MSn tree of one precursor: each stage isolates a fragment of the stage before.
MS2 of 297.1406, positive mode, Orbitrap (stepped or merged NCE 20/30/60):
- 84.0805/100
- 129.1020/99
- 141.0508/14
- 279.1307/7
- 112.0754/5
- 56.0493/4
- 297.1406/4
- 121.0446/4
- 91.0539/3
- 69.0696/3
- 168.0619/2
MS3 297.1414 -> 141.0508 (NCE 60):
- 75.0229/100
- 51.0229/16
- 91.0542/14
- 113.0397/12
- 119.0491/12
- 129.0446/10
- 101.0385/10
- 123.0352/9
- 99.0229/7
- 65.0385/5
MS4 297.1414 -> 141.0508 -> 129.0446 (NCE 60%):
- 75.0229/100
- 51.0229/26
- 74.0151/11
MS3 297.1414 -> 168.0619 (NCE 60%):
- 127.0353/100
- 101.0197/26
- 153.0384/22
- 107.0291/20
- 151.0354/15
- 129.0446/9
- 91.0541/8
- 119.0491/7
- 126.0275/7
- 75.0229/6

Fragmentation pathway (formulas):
C15H19F2N2O2+ -(C7H12N2O2)-> C8H7F2+
C15H19F2N2O2+ -(C6H11NO2)-> C9H8F2N+
Which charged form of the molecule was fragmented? [M+H]+. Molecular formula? C15H18F2N2O2. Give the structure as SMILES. C(Cc1cccc(F)c1F)C(=O)NC1CCCCNC1=O.
